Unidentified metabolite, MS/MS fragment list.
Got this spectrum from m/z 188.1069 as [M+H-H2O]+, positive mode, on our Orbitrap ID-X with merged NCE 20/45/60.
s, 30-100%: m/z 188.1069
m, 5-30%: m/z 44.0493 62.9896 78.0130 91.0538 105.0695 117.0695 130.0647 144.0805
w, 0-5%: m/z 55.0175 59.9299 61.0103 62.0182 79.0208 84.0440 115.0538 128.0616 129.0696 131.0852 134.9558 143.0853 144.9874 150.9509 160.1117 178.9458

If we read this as [M+H-H2O]+, the neutral should be 188.1069 + 17.0033 = 205.1102 Da.
5 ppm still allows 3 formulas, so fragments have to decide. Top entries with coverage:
C12H15NO2 -0.4 ppm, 70%
Consensus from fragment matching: C12H15NO2 (-0.4 ppm error, RDBE 6).
Taking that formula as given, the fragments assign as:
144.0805 C10H10N+, loss of C2H4O
130.0647 C9H8N+, loss of C3H6O
117.0695 C9H9+, loss of C3H5NO
115.0538 C9H7+, loss of C3H7NO
105.0695 C8H9+, loss of C4H5NO
91.0538 C7H7+, loss of C5H7NO; benzyl/tropylium
44.0493 C2H6N+, loss of C10H8O
Annotation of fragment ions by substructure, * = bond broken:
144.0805 *CNCC(C*)c1ccccc1
117.0695 *CC(C*)c1ccccc1
115.0538 *CC(C*)c1ccccc1
91.0538 *C(*)c1ccccc1
The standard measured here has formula C12H15NO2 and structure O=C(O)C1CNCC(c2ccccc2)C1.
